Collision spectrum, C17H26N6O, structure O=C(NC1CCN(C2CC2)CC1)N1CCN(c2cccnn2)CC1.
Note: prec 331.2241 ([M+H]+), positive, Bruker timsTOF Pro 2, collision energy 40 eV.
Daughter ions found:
96.081;4.2 = C6H10N+
122.072;15.5 = C6H8N3+
122.097;6.6 = C8H12N+
124.113;50.4 = C8H14N+
139.088;2.5 = C7H11N2O+
148.088;7.6 = C8H10N3+
165.114;42.3 = C8H13N4+
167.119;100.0 = C9H15N2O+
Ion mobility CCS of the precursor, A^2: 174.7
